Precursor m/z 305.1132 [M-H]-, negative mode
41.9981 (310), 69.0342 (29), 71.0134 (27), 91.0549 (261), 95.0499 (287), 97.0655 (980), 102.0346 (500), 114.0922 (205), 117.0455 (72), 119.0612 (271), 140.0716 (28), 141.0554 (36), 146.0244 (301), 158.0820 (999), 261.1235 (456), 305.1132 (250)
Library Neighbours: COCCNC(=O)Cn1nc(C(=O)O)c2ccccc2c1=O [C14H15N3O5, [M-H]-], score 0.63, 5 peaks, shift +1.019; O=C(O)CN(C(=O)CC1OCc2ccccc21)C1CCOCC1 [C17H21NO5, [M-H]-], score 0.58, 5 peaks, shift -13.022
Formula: C15H18N2O5
Fragments: 158.0820 C7H12NO3-, 102.0346 C7H4N-, 97.0655 C6H9O-
Class: Benzoic acids and derivatives
Smiles: O=C(O)CCCCCC(=O)NN=Cc1ccccc1C(=O)O
Name: IDE1
Instrument: Orbitrap ID-X
Collision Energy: merged NCE 20/30/60
